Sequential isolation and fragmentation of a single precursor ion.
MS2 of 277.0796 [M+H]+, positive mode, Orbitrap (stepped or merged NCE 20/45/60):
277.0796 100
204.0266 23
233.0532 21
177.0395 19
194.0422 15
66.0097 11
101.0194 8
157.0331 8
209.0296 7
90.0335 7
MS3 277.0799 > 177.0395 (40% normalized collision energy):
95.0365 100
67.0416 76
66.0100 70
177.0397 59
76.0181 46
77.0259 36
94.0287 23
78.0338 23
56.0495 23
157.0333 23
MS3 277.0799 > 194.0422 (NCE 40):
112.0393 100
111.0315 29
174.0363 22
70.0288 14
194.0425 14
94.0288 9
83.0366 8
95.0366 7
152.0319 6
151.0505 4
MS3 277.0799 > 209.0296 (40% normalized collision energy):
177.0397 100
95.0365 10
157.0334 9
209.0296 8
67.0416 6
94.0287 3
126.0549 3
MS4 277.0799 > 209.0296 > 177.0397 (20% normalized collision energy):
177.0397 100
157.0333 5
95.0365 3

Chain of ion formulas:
C11H12F3N2O3+ -(C4H6NO2)-> C7H6F3NO+
{"formula": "C11H11F3N2O3", "smiles": "O=C(c1ccnc(OCC(F)(F)F)c1)N1CC(O)C1"}
